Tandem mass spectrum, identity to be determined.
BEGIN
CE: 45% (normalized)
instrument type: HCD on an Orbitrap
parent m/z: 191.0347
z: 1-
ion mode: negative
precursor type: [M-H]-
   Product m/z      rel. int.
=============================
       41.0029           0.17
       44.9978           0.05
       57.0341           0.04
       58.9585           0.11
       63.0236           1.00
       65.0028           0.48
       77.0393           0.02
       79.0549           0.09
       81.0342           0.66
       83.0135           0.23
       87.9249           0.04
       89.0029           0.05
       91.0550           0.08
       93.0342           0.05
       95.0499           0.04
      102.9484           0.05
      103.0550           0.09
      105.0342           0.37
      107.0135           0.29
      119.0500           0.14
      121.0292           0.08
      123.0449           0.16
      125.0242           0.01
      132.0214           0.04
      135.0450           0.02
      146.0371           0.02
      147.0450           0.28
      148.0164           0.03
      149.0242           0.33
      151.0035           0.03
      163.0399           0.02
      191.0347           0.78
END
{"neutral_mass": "192.0423", "formula": "C10H8O4", "class": "Organoheterocyclic compounds > Benzopyrans > 1-benzopyrans", "groups": "phenol; benzene ring", "name": "Noreugenin", "smiles": "Cc1cc(=O)c2c(O)cc(O)cc2o1"}
